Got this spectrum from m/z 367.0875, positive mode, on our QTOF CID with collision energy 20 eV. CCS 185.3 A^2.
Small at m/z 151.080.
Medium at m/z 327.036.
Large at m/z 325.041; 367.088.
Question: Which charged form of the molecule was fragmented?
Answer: [M+Na]+
Question: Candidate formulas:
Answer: C13H20N4O3S2 (+1.7 ppm), C13H20F3O5P (-5.1 ppm), C14H21N2O4PS (+6.7 ppm), C18H20N2OS2 (-10.0 ppm); 94 CHNOPSFCl formulas within 10 ppm
Question: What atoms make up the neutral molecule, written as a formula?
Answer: C13H20N4O3S2
Question: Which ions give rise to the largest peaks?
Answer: 325.041 C10H14N4NaO3S2+
Question: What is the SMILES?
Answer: N(CC(=O)N1CCCC1)C(=O)CSc1nnc(OC(C)C)s1
